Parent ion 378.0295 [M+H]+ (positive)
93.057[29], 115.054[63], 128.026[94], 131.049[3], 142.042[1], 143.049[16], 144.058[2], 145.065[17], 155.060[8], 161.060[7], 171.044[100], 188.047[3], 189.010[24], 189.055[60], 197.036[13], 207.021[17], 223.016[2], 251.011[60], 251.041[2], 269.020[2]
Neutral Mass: 377.0220
Formula: C17H13ClNO5P
Fragments: 171.044 C11H7O2+; 145.065 C10H9O+; 143.049 C10H7O+; 115.054 C9H7+; 93.057 C6H7N+
Class: Benzenoids > Naphthalenes > Naphthalenecarboxylic acids and derivatives
Name: Naphthol AS-E phosphate
Smiles: O=C(Nc1ccc(Cl)cc1)c1cc2ccccc2cc1OP(=O)(O)O
Instrument: Orbitrap ID-X
Collision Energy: NCE 60
